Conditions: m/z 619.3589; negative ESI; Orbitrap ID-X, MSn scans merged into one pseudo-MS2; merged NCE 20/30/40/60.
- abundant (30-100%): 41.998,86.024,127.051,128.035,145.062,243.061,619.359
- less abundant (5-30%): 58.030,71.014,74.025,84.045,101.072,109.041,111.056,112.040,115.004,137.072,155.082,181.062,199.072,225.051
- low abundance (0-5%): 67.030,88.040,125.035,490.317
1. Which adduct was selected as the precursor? [M-H]-
2. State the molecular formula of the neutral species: C33H52N2O9
3. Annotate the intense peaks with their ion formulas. 243.061 C9H11N2O6-, 199.072 C8H11N2O4-, 145.062 C5H9N2O3-, 128.035 C5H6NO3-, 127.051 C5H7N2O2-, 109.041 C5H5N2O-, 86.024 C3H4NO2-, 41.998 CNO-
4. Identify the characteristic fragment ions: 41.998 = cyanate
5. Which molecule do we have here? GSTO-IN-2
6. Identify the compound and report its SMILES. CC(CCC(=O)O)C1CCC2C3CCC4CC(OC(=O)C(CC(=O)O)NC(=O)CCC(N)C(=O)O)CCC4(C)C3CCC12C
